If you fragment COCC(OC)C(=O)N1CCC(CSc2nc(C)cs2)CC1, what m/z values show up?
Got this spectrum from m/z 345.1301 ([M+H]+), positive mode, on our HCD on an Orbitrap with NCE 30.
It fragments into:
idx;m/z;Height
1;59.0491;16
2;89.0596;15
3;98.0963;100
4;102.0911;2
5;112.1120;5
6;131.9936;3
7;154.1225;6
8;170.1173;7
9;186.1488;12
10;214.1438;15
11;255.0619;8
12;313.1039;11
